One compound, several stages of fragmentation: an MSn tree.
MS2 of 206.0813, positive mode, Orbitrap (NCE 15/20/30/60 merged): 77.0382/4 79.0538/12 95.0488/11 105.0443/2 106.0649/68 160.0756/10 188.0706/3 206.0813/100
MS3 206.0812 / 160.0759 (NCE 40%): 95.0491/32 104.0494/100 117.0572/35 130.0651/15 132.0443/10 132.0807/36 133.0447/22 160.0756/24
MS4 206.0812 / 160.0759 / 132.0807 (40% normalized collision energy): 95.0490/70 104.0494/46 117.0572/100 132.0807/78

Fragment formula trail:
C11H12NO3+, minus CH2O2 gives C10H10NO+, minus CO gives C9H10N+
Question: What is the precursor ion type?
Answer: [M+H]+
Question: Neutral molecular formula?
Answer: C11H11NO3
Question: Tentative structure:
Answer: O=C(O)C1CC(=O)N(c2ccccc2)C1
